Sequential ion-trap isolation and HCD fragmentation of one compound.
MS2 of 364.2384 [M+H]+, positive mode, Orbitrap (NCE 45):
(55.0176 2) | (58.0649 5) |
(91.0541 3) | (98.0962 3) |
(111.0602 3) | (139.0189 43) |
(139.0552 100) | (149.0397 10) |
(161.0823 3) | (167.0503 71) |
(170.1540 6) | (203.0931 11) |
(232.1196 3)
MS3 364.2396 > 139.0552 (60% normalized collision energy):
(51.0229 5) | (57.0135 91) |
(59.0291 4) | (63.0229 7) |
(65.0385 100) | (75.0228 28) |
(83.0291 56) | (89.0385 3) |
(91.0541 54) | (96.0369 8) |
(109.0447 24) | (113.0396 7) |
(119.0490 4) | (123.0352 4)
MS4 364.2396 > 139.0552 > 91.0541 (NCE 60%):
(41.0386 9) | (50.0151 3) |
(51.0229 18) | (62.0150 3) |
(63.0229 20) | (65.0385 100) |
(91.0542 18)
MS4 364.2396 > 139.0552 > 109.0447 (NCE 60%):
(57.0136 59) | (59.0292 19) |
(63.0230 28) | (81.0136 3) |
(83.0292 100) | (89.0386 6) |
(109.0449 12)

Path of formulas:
C20H31FN3O2+ -(C12H23N3O)-> C8H8FO+ -(CHFO)-> C7H7+
C20H31FN3O2+ -(C12H23N3O)-> C8H8FO+ -(CH2O)-> C7H6F+
Q: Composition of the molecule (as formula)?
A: C20H30FN3O2
Q: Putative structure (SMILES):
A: CCOc1c(F)cccc1C(=O)N1CCC(CN2CCN(C)CC2)CC1
